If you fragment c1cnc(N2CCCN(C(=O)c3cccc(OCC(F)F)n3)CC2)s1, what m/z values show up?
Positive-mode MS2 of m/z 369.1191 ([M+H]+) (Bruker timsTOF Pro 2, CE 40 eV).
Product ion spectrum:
369.119	10
326.078	4
243.094	17
229.079	9
215.063	21
186.036	34
185.053	4
176.052	8
158.042	100
141.048	11
113.017	5
94.029	6
CCS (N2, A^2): 174.0
